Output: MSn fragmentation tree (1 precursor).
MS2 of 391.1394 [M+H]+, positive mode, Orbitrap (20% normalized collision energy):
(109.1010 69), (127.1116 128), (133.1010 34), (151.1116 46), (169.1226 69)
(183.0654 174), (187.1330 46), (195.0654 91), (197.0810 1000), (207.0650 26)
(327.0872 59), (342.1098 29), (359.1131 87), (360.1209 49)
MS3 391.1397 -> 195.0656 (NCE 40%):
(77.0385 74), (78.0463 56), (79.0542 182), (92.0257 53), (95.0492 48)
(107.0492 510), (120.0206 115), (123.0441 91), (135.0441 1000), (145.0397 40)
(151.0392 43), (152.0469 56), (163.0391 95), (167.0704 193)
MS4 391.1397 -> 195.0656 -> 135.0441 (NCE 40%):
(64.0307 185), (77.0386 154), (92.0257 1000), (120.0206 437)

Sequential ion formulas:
C20H23O8+ -(C10H12O4)-> C10H11O4+ -(C2H4O2)-> C8H7O2+
Q: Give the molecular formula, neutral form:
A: C20H22O8
Q: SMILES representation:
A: COC1=C(OC)C(=O)C(C2COc3c(cc(OC)c(OC)c3OC)C2)=CC1=O
Q: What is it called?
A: Abruquinone b
